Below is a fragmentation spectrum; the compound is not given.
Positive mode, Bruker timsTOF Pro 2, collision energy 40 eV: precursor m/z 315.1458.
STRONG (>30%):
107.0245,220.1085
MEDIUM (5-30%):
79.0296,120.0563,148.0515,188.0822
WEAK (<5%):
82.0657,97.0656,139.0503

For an [M+H]+ ion, the uncharged species has mass 315.1458 - 1.0073 = 314.1385 Da.
41 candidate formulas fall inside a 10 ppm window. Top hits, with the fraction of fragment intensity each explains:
C9H18N10OS -0.2 ppm, 100%
C16H18N4O3 +2.0 ppm, 100%
C14H23N2O4P -3.2 ppm, 100%
C15H23ClN2O3 -3.8 ppm, 100%
C10H19N8O2P +5.3 ppm, 100%
Tied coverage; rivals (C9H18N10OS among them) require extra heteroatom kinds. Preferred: C16H18N4O3, +2.0 ppm, RDBE 10.
Main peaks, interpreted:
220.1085 C11H14N3O2+, loss of C5H5NO
188.0822 C10H10N3O+, loss of C6H9NO2
148.0515 C7H6N3O+, loss of C9H13NO2
120.0563 C6H6N3+, loss of C10H13NO3
107.0245 C5H3N2O+, loss of C11H16N2O2
97.0656 C6H9O+, loss of C10H10N4O2
82.0657 C5H8N+, loss of C11H11N3O3
79.0296 C4H3N2+, loss of C12H16N2O3
Cleavage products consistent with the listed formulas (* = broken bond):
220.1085 *CC1CC(OC)CN1C(=O)c1ccnnc1
188.0822 *CC1CC(*)CN1C(=O)c1ccnnc1
107.0245 *C(=O)c1ccnnc1
79.0296 *c1ccnnc1
The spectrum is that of 4-[(2S,4R)-4-methoxy-2-[(pyridin-3-yloxy)methyl]pyrrolidine-1-carbonyl]pyridazine, C16H18N4O3, SMILES COC1CC(COc2cccnc2)N(C(=O)c2ccnnc2)C1.
Isomers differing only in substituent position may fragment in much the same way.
